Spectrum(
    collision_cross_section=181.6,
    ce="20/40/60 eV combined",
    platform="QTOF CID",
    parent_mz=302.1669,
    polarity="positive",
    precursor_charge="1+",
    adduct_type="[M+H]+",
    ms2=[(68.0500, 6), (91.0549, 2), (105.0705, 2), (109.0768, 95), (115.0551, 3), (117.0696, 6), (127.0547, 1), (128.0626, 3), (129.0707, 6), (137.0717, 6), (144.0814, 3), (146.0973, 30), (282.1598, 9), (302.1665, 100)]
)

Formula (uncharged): C17H20FN3O
Does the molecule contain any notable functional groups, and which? amide; benzene ring; pyrrolidine; pyrazole
Elucidated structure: Cc1n[nH]c(C)c1CC(=O)N1CCC(F)(c2ccccc2)C1
